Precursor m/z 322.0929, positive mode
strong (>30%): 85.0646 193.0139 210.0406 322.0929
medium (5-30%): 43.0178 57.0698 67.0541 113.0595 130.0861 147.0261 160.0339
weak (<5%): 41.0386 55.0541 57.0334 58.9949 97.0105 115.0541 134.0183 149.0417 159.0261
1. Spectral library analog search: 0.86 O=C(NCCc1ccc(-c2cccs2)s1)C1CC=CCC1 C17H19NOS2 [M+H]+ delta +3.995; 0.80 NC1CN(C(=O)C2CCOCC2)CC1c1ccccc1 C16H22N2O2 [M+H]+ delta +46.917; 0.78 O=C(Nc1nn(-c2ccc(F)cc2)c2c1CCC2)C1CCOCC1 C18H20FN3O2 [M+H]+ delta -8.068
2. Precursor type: [M+H]+
3. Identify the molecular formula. C16H19NO2S2
4. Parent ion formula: C16H20NO2S2+
5. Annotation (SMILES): O=C(NCCc1ccc(-c2ccsc2)s1)C1CCOCC1
6. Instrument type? Orbitrap ID-X
7. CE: stepped or merged NCE 20/30/60
